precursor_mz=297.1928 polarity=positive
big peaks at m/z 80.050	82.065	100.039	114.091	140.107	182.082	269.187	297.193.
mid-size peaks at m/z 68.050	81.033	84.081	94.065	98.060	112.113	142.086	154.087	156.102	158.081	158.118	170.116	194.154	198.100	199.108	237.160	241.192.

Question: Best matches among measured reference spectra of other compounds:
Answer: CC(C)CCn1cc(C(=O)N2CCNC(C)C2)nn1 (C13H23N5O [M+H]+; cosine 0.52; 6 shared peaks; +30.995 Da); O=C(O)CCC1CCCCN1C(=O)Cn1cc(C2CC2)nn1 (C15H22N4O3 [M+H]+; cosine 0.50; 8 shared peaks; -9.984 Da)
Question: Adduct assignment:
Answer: [M+H]+
Question: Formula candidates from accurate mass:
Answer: C14H24N4O3 (+2.3 ppm), C9H25ClN8O (+5.2 ppm), C13H28O7 (+6.8 ppm); 13 CHNOPSFCl formulas within 10 ppm
Question: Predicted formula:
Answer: C14H24N4O3
Question: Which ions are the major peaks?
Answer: 142.086 C7H12NO2+; 114.091 C6H12NO+; 100.039 C4H6NO2+; 94.065 C6H8N+; 84.081 C5H10N+; 82.065 C5H8N+; 81.033 C5H5O+; 80.050 C5H6N+
Question: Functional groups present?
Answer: amide, alcohol, methoxy, pyrrolidine
Question: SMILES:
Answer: COC1CC(CO)N(C(=O)c2cn(CCC(C)C)nn2)C1
Question: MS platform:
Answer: Bruker timsTOF Pro 2
Question: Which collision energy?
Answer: 20/40/60 eV combined
Question: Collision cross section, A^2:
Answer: 174.7
